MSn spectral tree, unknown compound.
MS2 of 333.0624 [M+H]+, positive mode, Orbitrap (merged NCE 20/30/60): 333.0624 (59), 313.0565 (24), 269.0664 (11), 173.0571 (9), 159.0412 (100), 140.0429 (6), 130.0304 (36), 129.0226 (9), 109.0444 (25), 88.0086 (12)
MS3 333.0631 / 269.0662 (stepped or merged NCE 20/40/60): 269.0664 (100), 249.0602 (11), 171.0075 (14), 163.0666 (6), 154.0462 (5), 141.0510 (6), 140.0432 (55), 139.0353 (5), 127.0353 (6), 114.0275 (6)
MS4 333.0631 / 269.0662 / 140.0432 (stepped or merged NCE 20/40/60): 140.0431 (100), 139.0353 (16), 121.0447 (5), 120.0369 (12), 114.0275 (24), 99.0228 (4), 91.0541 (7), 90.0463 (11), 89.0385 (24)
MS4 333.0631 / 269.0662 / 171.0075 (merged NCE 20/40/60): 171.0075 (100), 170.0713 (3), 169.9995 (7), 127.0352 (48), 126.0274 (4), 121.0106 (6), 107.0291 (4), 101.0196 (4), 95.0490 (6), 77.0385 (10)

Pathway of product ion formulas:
C12H12F3N4O2S+, minus CHFO2 gives C11H11F2N4S+, minus C3H5N4S gives C8H6F2+
C12H12F3N4O2S+, minus CHFO2 gives C11H11F2N4S+, minus C3H6N4 gives C8H5F2S+
Provide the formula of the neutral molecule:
C12H11F3N4O2S
Any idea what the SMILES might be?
c1(SCc2cccc(C(F)(F)F)c2)n[nH]c(NC(=O)OC)n1
